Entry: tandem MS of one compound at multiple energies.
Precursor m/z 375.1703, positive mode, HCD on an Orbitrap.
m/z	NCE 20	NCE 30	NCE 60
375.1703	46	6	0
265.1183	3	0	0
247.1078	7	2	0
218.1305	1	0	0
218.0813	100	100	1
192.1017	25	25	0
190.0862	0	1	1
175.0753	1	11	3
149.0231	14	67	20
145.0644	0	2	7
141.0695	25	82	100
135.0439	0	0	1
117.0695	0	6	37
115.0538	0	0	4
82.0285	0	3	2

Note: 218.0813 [C12H12NO3+] is the top peak at low CE, replaced by 141.0695 [C11H9+] once the energy is high.
ADDUCT: [M+H]+
FORMULA: C23H22N2O3
SMILES: O=C(NCc1cccc2ccccc12)N1CCC(c2ccc3c(c2)OCO3)C1
